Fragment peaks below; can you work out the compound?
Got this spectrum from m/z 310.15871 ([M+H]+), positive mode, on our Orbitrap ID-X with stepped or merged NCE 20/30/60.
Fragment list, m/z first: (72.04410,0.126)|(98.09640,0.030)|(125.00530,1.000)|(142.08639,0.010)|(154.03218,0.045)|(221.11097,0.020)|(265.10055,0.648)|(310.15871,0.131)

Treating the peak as [M+H]+ leaves a neutral of 310.15871 - 1.0073 = 309.1514 Da.
Considering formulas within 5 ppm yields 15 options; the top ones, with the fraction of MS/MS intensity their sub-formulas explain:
C15H23N3O2S +1.1 ppm, 100%
C14H25ClFNO3 +2.4 ppm, 44%
C12H24FN3O3S -2.6 ppm, 43%
C13H25FNO4P +2.9 ppm, 44%
C12H21F2N3O4 +4.6 ppm, 43%
Peak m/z 125.00530 is consistent with C6H5OS+, a subformula of C15H23N3O2S but not of C14H25ClFNO3.
Top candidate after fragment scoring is C15H23N3O2S at +1.1 ppm with RDBE 6.
Reading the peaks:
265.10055 C13H17N2O2S+, loss of dimethylamine or ethylamine (C2H7N)
154.03218 C7H8NOS+, loss of C8H16N2O
125.00530 C6H5OS+, loss of C9H19N3O
72.04410 C3H6NO+, loss of C12H18N2OS
These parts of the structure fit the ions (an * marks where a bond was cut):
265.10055 *C(=O)N1CCC(CNC(=O)c2cc(C)cs2)CC1
154.03218 *CNC(=O)c1cc(C)cs1
125.00530 *C(=O)c1cc(C)cs1
72.04410 *C(=O)N(C)C
We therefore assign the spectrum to Cc1csc(C(=O)NCC2CCN(C(=O)N(C)C)CC2)c1, a compound of formula C15H23N3O2S.
